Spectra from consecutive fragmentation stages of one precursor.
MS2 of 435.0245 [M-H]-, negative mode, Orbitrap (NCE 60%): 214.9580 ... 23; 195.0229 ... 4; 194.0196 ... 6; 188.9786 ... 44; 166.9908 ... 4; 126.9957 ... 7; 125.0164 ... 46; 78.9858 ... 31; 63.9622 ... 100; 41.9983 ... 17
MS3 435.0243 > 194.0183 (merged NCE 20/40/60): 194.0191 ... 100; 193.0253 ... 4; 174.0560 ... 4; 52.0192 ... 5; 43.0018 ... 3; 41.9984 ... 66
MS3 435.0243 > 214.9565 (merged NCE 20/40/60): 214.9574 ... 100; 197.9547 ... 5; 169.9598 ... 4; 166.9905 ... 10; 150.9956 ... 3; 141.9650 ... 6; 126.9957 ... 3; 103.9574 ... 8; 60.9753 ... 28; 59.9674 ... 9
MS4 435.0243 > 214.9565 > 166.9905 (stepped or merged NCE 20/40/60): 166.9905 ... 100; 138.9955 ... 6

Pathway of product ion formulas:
C19H16ClN2O4S2- -(C11H12N2OS)-> C8H4ClO3S- -(OS)-> C8H4ClO2-
{"formula": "C19H17ClN2O4S2", "smiles": "N(C(=O)CS(=O)(=O)c1ccc(Cl)cc1)c1nc(-c2ccc(OCC)cc2)cs1"}
